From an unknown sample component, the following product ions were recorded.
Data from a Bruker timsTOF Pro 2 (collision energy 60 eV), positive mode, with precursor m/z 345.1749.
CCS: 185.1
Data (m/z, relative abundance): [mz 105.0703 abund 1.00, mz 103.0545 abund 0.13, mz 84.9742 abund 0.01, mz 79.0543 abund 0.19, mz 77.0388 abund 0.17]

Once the [M+H]+ adduct is accounted for, M = 345.1749 - 1.0073 = 344.1676 Da.
Tolerance 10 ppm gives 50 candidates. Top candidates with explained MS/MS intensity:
C18H24N4OS +1.6 ppm, 100%
C15H25FN4O2S -1.7 ppm, 100%
C17H26ClFN2O2 +2.7 ppm, 100%
C17H28O5S +5.5 ppm, 100%
C18H24N4OS and C17H28O5S tie on the fragments. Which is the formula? C18H24N4OS (+1.6 ppm, RDBE 9).
Working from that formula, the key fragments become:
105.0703 C8H9+, loss of C10H16N4OS
103.0545 C8H7+, loss of C10H18N4OS
79.0543 C6H7+, loss of C12H18N4OS
77.0388 C6H5+, loss of C12H20N4OS; phenyl
Which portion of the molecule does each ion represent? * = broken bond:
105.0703 *Cc1cccc(C)c1
103.0545 *Cc1cccc(C)c1
79.0543 *c1cccc(*)c1
77.0388 *c1cccc(*)c1
Structure: CCc1nnsc1C(=O)NC1CCN(Cc2cccc(C)c2)CC1 (C18H24N4OS).
